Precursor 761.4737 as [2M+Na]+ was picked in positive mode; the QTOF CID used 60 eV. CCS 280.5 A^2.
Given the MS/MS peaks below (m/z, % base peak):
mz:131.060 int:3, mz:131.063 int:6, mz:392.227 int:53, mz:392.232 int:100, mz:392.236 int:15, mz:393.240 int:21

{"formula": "C22H31N3O2", "smiles": "Cc1cccc(NC(=O)C(NC(=O)C23CC4CC(CC(C4)C2)C3)C(C)C)n1"}
